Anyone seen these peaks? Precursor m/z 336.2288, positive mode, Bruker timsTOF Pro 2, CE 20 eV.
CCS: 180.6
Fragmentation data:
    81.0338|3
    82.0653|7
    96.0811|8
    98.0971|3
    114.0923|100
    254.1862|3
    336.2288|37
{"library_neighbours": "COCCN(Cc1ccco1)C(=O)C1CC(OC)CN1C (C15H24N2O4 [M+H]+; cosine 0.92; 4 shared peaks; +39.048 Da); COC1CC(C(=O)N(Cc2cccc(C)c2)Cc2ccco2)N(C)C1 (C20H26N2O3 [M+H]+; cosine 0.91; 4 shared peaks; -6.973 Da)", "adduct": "[M+H]+", "neutral_mass": "335.2209", "formula": "C18H29N3O3", "fragments": "114.0923 C6H12NO+, 96.0811 C6H10N+, 82.0653 C5H8N+", "smiles": "c1coc(CN(C(=O)C2CC(OC)CN2C)C2CCN(C)CC2)c1", "name": "(2S,4S)-N-[(furan-2-yl)methyl]-4-methoxy-1-methyl-N-(1-methylpiperidin-4-yl)pyrrolidine-2-carboxamide"}
